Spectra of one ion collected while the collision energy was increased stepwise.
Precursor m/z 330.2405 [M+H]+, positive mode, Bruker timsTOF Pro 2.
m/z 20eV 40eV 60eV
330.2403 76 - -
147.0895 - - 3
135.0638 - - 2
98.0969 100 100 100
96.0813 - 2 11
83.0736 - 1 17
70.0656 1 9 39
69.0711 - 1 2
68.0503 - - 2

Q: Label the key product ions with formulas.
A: 98.0969 C6H12N+, 96.0813 C6H10N+, 83.0736 C5H9N+, 70.0656 C4H8N+
Q: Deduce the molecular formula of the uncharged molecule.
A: C17H27N7
Q: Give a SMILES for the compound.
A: Cc1nc2ccc(N3CCN(C4CCN(C)CC4)C(C)C3)nn2n1
Q: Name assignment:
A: 2-methyl-4-{2-methyl-[1,2,4]triazolo[1,5-b]pyridazin-6-yl}-1-(1-methylpiperidin-4-yl)piperazine
